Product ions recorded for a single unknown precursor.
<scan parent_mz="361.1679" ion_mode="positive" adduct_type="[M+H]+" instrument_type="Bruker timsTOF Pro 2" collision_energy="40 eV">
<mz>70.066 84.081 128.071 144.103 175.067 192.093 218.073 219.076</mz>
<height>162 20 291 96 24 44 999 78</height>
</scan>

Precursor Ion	C18H22FN4O3+
Formula	C18H21FN4O3
Smiles	COC(=O)CC1CCCN1C(=O)Nc1cc(-c2ccc(F)cc2)n(C)n1
